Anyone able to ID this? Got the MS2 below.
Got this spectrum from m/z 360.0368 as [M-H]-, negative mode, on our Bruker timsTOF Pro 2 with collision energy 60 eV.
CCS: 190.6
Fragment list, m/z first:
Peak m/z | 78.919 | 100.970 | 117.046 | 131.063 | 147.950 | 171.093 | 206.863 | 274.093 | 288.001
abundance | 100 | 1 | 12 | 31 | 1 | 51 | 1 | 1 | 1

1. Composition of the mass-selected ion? C16H15BrN3O2-
2. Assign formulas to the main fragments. 171.093 C11H11N2-, 131.063 C8H7N2-, 78.919 Br-
3. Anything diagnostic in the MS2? 78.919 = bromide
4. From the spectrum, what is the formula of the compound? C16H16BrN3O2
5. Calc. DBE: 10
6. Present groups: amide, benzene ring, furan, imidazole, aryl bromide
7. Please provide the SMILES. c1(C(=O)NC(c2nc3ccccc3[nH]2)C(C)C)ccc(Br)o1
